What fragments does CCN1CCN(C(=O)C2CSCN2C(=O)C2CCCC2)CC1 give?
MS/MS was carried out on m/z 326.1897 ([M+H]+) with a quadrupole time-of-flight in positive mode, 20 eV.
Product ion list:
88.022 11
97.066 17
115.124 21
184.080 50
212.074 99
214.070 5
230.132 11
326.190 100
Collision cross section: 174.3
